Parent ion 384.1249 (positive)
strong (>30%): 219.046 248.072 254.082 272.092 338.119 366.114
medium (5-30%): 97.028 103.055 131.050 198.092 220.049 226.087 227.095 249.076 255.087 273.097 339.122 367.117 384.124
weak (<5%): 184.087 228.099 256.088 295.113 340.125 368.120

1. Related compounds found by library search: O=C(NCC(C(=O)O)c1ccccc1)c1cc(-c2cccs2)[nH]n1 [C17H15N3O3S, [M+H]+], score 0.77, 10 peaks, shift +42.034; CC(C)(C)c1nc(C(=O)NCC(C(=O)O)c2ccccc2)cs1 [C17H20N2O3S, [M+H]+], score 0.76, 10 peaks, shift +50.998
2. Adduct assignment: [M+H]+
3. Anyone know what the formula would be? C21H18FNO5
4. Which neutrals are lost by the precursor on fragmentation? H2O (water) to 366.114; CH2O2 (formic acid (or H2O + CO)) to 338.119
5. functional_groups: carboxylic acid, amide, benzene ring, furan, aryl fluoride
6. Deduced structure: O=C(NCC(C(=O)O)c1ccccc1)c1ccc(COc2ccc(F)cc2)o1
7. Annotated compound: 3-({5-[(4-fluorophenoxy)methyl]furan-2-yl}formamido)-2-phenylpropanoic acid
8. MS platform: Bruker timsTOF Pro 2
9. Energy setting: 20 eV
10. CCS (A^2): 183.9
